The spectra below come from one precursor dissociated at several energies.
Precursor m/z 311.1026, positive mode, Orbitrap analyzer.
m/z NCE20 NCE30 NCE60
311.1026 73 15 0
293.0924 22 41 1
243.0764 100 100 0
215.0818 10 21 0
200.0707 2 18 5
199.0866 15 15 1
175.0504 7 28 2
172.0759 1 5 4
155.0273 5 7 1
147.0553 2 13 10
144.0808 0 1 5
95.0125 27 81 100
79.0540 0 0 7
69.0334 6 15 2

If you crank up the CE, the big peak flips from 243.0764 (C13H11N2O3+) to 95.0125 (C5H3O2+).
1. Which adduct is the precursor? [M+H]+
2. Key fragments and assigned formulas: 293.0924 C17H13N2O3+, 243.0764 C13H11N2O3+, 215.0818 C12H11N2O2+, 200.0707 C12H10NO2+, 199.0866 C12H11N2O+, 175.0504 C9H7N2O2+, 147.0553 C8H7N2O+, 95.0125 C5H3O2+
3. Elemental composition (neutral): C17H14N2O4
4. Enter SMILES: Cc1ccc(NC(=O)c2ccco2)cc1NC(=O)c1ccco1
